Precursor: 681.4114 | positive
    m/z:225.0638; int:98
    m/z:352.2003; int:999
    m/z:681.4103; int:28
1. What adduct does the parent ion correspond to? [2M+Na]+
2. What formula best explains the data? C19H27N3O2
3. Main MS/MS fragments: 352.2003 C19H27N3NaO2+; 225.0638 C11H10N2NaO2+
4. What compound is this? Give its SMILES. CC(C)C(C)N(C(=O)NCC1CC(=O)Nc2ccccc21)C1CC1
5. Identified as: 3-cyclopropyl-3-(3-methylbutan-2-yl)-1-[(2-oxo-1,2,3,4-tetrahydroquinolin-4-yl)methyl]urea
6. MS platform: Bruker timsTOF Pro 2
7. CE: stepped 20/40/60 eV
8. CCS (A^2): 261.6
